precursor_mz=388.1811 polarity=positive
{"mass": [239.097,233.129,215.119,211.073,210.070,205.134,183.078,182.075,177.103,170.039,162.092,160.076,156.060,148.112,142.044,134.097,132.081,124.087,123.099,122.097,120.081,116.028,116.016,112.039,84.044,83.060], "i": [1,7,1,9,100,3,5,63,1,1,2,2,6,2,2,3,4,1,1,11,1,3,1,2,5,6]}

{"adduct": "[M+H]+", "formula": "C19H25N5O2S", "smiles": "C=CCn1c(C)nnc1SC(C)C(=O)NCC(=O)Nc1c(C)cccc1C", "instrument": "Bruker timsTOF Pro 2", "collision_energy": "40 eV", "ccs": "191.7"}
